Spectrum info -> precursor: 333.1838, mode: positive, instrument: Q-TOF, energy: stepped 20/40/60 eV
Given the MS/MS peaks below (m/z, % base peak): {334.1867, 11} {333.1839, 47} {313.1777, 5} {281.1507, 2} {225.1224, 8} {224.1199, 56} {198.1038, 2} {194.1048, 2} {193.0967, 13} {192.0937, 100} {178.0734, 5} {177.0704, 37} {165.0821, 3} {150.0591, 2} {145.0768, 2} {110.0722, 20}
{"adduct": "[M+H]+", "precursor_ion": "C16H22FN6O+", "formula": "C16H21FN6O", "smiles": "CCc1ncnc(N2CC(OC)CC2c2nnc3n2CCC3)c1F"}
